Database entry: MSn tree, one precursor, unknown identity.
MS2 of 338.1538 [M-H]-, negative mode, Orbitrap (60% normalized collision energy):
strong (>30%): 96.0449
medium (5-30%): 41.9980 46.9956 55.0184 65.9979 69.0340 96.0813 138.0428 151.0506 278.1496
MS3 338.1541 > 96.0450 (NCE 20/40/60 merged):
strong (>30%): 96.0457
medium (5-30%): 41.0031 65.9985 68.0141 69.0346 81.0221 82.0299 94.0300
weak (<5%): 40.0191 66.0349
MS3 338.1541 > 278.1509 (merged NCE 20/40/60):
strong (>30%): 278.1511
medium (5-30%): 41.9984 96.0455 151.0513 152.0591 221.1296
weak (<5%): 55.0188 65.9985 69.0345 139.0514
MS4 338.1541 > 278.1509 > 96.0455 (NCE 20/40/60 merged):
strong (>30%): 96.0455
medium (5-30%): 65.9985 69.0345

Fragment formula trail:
C16H24N3O3S- -(C11H18N2O2S)-> C5H6NO-
C16H24N3O3S- -(C2H4S)-> C14H20N3O3- -(C9H14N2O2)-> C5H6NO-
FORMULA	C16H25N3O3S
SMILES	Cc1noc(C)c1C(=O)NCC1(N2CCSCC2)CCOCC1
